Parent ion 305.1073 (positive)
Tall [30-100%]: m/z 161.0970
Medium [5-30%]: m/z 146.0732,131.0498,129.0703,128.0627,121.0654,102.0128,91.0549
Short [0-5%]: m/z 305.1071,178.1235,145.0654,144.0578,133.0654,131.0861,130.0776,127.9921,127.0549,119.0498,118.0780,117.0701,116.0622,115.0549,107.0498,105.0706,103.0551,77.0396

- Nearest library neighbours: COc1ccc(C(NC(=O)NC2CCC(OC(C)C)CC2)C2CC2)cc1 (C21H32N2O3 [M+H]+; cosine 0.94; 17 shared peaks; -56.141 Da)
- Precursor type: [M+H]+
- Which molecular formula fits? C14H16N4O2S
- Key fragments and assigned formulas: 161.0970 C11H13O+, 131.0498 C9H7O+, 129.0703 C10H9+, 128.0627 C10H8+, 121.0654 C8H9O+, 107.0498 C7H7O+, 102.0128 C2H4N3S+, 91.0549 C7H7+
- Suggested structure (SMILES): COc1ccc(C(NC(=O)Nc2cnns2)C2CC2)cc1
- Instrument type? Bruker timsTOF Pro 2
- Which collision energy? 20/40/60 eV combined
- Collision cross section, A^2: 171.3
